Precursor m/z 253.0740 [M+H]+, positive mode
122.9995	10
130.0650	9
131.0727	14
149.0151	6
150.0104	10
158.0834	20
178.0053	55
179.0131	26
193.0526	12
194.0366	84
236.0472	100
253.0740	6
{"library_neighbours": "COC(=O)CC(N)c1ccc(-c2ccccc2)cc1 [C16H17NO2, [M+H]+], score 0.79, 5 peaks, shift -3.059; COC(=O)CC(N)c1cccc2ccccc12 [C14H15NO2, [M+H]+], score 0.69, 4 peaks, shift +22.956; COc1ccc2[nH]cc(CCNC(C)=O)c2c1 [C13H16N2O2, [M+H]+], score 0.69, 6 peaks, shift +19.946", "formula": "C12H13ClN2O2", "diagnostic_ions": "130.0650 = indolylmethyl (quinolinium)", "groups": "ester, methoxy, primary amine, benzene ring, indole, aryl chloride", "smiles": "COC(=O)C(N)Cc1c[nH]c2c(Cl)cccc12", "instrument": "Orbitrap ID-X, MSn scans merged into one pseudo-MS2", "collision_energy": "NCE 15/20/40/60 merged"}
